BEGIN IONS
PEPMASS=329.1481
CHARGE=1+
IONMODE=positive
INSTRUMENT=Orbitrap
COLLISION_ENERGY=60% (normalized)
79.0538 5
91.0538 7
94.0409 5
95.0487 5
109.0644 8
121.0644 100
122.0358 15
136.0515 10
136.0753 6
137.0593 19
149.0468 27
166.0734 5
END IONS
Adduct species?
[M+H]+
Chemical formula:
C18H20N2O4
Deduced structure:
COc1ccc(CC(=O)NN=Cc2cccc(OC)c2OC)cc1
